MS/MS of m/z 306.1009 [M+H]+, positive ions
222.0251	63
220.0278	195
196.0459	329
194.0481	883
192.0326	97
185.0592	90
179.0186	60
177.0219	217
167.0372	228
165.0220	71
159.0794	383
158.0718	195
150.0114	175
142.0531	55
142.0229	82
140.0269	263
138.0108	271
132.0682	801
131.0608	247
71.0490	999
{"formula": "C15H16ClN3O2", "groups": "amide, benzene ring, pyrazole, aryl chloride", "smiles": "n1cc(NC(=O)CC2CCCO2)cn1-c1ccccc1Cl", "name": "N-[1-(2-chlorophenyl)-1H-pyrazol-4-yl]-2-(oxolan-2-yl)acetamide", "instrument": "Bruker timsTOF Pro 2", "collision_energy": "40 eV", "ccs": "173.7"}
